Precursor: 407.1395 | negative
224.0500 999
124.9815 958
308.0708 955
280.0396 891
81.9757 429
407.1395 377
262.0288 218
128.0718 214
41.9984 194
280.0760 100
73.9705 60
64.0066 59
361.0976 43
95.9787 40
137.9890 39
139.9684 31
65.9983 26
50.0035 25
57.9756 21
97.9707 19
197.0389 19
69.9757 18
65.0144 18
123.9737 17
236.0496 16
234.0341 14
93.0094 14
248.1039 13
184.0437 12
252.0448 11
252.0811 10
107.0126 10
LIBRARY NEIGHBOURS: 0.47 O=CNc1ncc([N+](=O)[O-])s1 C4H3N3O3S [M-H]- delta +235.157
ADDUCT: [M-H]-
CANDIDATE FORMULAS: C18H24N4O5S (+0.1 ppm), C13H23Cl2FN10 (-0.1 ppm), C13H22ClF5N6O (+1.0 ppm), C11H30ClN6O4PS (-1.9 ppm); 84 CHNOPSFCl formulas within 5 ppm
FORMULA: C18H24N4O5S
RDBE: 9
SMILES: CCCCn1c(=O)[nH]c2c(C(=O)N3CCC(C(=O)OCC)CC3)snc2c1=O
INSTRUMENT: Orbitrap ID-X, MSn scans merged into one pseudo-MS2
COLLISION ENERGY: stepped or merged NCE 20/40/45/60
